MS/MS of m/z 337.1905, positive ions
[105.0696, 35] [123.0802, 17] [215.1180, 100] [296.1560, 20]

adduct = [M+H-H2O]+
formula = C21H26N2O3
smiles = Cc1ccc(Cn2cccc(NC(=O)CC3(O)CCCCC3)c2=O)cc1
instrument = Orbitrap ID-X
collision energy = NCE 20%
